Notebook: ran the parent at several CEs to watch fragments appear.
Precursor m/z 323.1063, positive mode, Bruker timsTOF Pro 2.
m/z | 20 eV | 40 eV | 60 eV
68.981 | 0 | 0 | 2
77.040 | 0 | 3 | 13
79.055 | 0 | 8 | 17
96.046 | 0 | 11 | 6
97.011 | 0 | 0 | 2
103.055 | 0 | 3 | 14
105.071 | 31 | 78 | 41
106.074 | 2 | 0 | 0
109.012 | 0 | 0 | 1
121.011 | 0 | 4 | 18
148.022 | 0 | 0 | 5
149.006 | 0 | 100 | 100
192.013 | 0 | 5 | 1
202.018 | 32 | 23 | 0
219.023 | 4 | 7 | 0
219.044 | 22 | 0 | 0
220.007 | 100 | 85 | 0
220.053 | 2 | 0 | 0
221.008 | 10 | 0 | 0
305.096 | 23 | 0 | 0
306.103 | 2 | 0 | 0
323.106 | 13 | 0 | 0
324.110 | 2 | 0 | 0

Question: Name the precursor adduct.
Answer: [M+H]+
Question: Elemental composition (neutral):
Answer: C15H18N2O4S
Question: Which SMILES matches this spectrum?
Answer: Cc1cc(CS(=O)(=O)CC(=O)NC(C)c2ccccc2)no1
